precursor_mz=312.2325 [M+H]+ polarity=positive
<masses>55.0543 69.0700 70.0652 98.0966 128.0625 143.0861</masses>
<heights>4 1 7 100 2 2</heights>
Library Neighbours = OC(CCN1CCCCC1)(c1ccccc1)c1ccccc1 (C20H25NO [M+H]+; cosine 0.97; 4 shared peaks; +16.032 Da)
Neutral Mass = 311.2249
Formula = C21H29NO
Fragments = 98.0966 C6H12N+, 70.0652 C4H8N+, 55.0543 C4H7+
Rdbe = 8
Smiles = OC(CCN1CCCCC1)(c1ccccc1)C1CC2C=CC1C2
Name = biperiden
Instrument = Orbitrap ID-X
Collision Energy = NCE 60
